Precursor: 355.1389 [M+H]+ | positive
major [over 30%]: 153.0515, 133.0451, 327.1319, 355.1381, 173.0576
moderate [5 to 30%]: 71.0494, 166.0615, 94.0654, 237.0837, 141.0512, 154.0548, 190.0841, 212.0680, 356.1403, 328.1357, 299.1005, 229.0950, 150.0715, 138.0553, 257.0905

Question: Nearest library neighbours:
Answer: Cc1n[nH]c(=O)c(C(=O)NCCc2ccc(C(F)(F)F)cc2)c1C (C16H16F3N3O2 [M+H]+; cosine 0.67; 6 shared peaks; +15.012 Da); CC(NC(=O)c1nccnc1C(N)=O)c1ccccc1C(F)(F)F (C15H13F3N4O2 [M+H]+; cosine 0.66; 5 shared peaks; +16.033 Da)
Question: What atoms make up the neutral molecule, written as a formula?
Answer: C16H17F3N4O2
Question: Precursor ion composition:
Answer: C16H18F3N4O2+
Question: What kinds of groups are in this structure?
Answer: amide, benzene ring, trifluoromethyl
Question: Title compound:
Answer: 1-(oxolan-3-yl)-N-{2-[4-(trifluoromethyl)phenyl]ethyl}-1H-1,2,3-triazole-4-carboxamide
Question: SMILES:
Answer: O=C(NCCc1ccc(C(F)(F)F)cc1)c1cn(C2CCOC2)nn1
Question: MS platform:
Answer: Bruker timsTOF Pro 2
Question: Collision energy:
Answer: stepped 20/40/60 eV
Question: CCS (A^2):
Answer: 177.3
